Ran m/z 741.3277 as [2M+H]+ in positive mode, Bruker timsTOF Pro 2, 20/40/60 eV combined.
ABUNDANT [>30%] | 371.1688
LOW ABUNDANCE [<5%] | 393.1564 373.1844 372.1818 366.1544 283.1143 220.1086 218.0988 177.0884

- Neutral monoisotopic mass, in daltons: 370.1617
- Neutral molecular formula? C17H21F3N4O2
- Predicted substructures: amide, piperidine, pyrazole, pyrimidine, trifluoromethyl
- Candidate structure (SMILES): Cc1nc2cc(O)nn2c(C)c1CCC(=O)N1CCC(C(F)(F)F)CC1
